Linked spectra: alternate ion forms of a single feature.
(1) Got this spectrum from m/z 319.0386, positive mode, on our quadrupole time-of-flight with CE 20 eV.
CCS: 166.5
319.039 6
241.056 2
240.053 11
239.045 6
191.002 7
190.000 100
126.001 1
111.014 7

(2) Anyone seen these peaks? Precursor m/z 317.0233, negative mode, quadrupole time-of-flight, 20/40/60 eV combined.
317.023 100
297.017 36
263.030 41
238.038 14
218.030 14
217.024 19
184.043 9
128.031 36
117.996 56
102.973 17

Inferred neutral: 318.0313 from 319.0386 as [M+H]+, 318.0306 from 317.0233 as [M-H]-
What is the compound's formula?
C12H12F2N2O2S2
List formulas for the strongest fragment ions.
from the [M+H]+ precursor, 240.053 C11H10F2N2S+; 239.045 C11H9F2N2S+; 190.000 C6H8NO2S2+; 111.014 C5H5NS+
Deduced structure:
CS(=O)(=O)Cc1nc(CNc2c(F)cccc2F)cs1
